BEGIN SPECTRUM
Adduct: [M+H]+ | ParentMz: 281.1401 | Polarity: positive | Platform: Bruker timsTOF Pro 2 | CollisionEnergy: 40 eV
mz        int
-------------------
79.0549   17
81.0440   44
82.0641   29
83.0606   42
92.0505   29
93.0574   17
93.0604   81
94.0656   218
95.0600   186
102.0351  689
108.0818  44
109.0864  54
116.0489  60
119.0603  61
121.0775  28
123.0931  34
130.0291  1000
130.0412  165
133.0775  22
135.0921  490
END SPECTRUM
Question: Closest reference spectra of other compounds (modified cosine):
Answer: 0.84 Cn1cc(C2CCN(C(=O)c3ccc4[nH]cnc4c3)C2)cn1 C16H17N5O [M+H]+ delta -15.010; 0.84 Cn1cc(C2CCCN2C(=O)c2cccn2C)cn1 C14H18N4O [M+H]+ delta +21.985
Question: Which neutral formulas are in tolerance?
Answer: C16H16N4O (+1.5 ppm), C15H21ClN2O (-5.1 ppm), C12H22ClFN2O2 (-9.1 ppm); 20 CHNOPSFCl formulas within 10 ppm
Question: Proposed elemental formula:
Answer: C16H16N4O
Question: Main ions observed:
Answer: 135.0921 C8H11N2+, 130.0412 C7H4N3+, 130.0291 C8H4NO+, 119.0603 C7H7N2+, 116.0489 C8H6N+, 102.0351 C7H4N+, 95.0600 C5H7N2+, 94.0656 C6H8N+
Question: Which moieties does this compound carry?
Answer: amide, nitrile, benzene ring, pyrrolidine, pyrazole
Question: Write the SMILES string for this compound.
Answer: Cn1cc(C2CCCN2C(=O)c2cccc(C#N)c2)cn1
